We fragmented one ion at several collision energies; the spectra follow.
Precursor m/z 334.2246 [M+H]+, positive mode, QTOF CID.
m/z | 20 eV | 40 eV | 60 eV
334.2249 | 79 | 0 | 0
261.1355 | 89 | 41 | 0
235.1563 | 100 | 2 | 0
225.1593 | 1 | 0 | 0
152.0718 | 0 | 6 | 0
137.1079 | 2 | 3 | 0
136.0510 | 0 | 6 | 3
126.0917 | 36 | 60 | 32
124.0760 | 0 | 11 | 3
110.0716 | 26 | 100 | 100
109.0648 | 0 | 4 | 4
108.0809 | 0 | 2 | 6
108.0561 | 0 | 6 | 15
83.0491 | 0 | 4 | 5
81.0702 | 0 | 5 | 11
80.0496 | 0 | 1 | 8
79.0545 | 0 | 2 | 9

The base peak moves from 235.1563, C12H19N4O+, at the lowest energy to 110.0716, C5H8N3+, at the highest.
Formula: C17H27N5O2
Name: N-(2-methylpropyl)-3-(2-oxo-2-{1H,2H,3H-pyrazolo[1,5-a]imidazol-1-yl}ethyl)piperidine-1-carboxamide
Smiles: CC(C)CNC(=O)N1CCCC(CC(=O)N2CCn3nccc32)C1
